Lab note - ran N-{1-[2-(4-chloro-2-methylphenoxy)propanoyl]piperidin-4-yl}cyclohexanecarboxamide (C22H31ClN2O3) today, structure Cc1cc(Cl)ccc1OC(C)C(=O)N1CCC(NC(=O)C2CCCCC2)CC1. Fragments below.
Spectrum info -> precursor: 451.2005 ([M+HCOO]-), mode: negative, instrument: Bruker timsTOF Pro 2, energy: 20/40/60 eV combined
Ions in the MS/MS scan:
• 126.0913;4 C7H12NO-
• 141.0110;89 C7H6ClO-
• 195.0180;3
• 195.0228;10 C10H8ClO2-
• 209.1654;24 C12H21N2O-
• 405.1964;100 C22H30ClN2O3-
